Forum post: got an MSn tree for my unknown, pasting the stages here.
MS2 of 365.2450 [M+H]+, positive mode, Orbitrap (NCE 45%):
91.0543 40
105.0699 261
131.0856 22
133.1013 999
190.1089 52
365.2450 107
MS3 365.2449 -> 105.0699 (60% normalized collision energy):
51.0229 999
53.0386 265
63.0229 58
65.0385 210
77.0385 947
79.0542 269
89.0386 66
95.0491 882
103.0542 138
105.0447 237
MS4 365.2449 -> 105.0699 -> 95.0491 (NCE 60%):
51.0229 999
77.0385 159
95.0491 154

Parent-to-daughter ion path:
C21H29N6+ -(C13H20N6)-> C8H9+
1. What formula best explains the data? C21H28N6
2. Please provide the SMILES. c1c(N2CCN(Cc3ccc(C(C)C)cc3)CC2)cnn2c(CC)nnc12
